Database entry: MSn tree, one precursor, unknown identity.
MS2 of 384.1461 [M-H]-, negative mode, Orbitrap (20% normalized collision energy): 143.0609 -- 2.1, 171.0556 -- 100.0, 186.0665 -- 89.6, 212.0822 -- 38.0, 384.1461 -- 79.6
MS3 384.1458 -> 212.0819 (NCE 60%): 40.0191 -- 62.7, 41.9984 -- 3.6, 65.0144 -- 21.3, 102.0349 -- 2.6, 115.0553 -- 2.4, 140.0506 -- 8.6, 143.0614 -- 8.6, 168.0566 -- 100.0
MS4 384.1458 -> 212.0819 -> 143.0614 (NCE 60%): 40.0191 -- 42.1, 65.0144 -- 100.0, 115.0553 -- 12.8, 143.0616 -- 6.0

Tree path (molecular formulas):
C22H18N5O2- -(C10H8N2O)-> C12H10N3O- -(C3H3NO)-> C9H7N2-
1. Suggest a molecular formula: C22H19N5O2
2. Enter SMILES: O=C(NCCn1nc(-c2ccccc2)ccc1=O)c1cc(-c2ccccc2)n[nH]1
